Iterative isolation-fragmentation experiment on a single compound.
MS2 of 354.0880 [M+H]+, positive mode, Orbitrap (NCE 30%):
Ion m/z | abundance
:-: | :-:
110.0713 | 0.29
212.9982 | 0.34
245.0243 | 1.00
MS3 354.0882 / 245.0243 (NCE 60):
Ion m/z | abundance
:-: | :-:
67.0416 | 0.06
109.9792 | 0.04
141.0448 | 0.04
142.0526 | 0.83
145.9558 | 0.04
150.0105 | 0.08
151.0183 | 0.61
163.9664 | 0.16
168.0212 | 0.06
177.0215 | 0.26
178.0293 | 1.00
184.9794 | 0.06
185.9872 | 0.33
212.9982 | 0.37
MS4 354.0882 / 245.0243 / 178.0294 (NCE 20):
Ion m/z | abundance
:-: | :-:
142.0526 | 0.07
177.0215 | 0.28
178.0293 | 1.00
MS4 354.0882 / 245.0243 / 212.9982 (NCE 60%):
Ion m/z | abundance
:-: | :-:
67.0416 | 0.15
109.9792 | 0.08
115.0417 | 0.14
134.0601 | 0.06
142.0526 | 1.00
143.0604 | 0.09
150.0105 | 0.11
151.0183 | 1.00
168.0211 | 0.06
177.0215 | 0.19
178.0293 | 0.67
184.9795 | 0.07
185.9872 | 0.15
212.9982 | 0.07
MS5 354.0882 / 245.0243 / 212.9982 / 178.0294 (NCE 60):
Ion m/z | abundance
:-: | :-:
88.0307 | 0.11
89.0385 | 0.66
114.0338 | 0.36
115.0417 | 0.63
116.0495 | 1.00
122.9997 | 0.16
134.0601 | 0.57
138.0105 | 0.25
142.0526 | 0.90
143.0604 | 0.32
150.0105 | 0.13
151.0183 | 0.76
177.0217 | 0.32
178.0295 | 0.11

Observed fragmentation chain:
C15H18Cl2N5O+, minus C5H7N3 gives C10H11Cl2N2O+, minus CH4ClO gives C9H7ClN2+
C15H18Cl2N5O+, minus C5H7N3 gives C10H11Cl2N2O+, minus CH4O gives C9H7Cl2N2+, minus Cl gives C9H7ClN2+
FORMULA: C15H17Cl2N5O
NAME: 3,5-dichloro-2-[(2S,4R)-4-methoxy-2-{5H,6H,7H-pyrrolo[2,1-c][1,2,4]triazol-3-yl}pyrrolidin-1-yl]pyridine
SMILES: COC1CC(c2nnc3n2CCC3)N(c2ncc(Cl)cc2Cl)C1
